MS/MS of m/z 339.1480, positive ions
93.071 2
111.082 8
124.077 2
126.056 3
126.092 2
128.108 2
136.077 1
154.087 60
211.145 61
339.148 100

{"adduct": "[M+H]+", "neutral_mass": "338.1397", "formula": "C17H23ClN2O3", "groups": "urea, benzene ring, pyrrolidine, aryl chloride", "smiles": "CC(CNC(=O)N1CCC2(CCOC2)C1)Oc1ccc(Cl)cc1", "name": "N-[(2S)-2-(4-chlorophenoxy)propyl]-2-oxa-7-azaspiro[4.4]nonane-7-carboxamide", "instrument": "Bruker timsTOF Pro 2", "collision_energy": "20 eV", "ccs": "186.6"}
